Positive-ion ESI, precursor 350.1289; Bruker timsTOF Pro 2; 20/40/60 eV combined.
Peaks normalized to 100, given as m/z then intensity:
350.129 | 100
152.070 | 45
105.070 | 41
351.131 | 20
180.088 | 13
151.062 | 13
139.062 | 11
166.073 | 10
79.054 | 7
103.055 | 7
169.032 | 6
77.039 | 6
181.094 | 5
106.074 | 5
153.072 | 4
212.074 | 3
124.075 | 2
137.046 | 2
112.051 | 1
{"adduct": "[M+H]+", "fragments": "180.088 C7H10N5O+, 166.073 C6H8N5O+, 151.062 C6H7N4O+, 139.062 C5H7N4O+, 105.070 C8H9+", "formula": "C15H19N5O3S", "groups": "lactam; sulfonamide; benzene ring", "smiles": "CCc1ccccc1S(=O)(=O)N(C)Cc1nnc2n1CCNC2=O"}
